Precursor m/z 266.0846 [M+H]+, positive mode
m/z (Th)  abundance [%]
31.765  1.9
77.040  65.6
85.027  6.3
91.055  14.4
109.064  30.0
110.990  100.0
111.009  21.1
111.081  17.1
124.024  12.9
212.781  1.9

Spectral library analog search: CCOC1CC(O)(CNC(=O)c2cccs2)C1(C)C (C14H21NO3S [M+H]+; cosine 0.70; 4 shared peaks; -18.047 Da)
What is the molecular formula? C13H15NO3S
What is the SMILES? COCC(NC(=O)c1cccs1)c1ccc(C)o1
Instrument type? Bruker timsTOF Pro 2
Energy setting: 60 eV
Collision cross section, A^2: 157.7
